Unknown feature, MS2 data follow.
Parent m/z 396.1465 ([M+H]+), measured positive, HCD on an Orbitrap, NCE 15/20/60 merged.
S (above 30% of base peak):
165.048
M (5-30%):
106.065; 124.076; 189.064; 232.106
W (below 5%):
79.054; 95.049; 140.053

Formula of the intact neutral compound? C18H20F3N5S
What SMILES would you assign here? Cc1cc(C)nc(NC(=S)N2CCN(c3ccc(C(F)(F)F)cn3)CC2)c1
